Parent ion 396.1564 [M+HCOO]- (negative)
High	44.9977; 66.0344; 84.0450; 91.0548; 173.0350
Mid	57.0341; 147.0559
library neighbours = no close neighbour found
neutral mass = 351.1583
formula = C20H21N3O3
smiles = c12ccc(NC(=O)N3CCOC(Cc4ccccc4)C3)cc1nc(C)o2
instrument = Orbitrap ID-X
collision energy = 60% (normalized)
